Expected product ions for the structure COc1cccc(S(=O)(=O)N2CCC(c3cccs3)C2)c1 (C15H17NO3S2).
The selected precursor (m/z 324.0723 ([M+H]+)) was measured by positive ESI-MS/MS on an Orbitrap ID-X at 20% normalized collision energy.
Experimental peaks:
s (30-100%): [137.0415 [C8H9S+], 200.0372 [C8H10NO3S+]]
m (5-30%): [171.0107 [C7H7O3S+], 324.0715 [C15H18NO3S2+]]
w (0-5%): [124.0754, 125.0590, 152.0527 [C8H10NS+], 154.0685 [C8H12NS+], 163.0384, 240.0684 [C11H14NO3S+]]
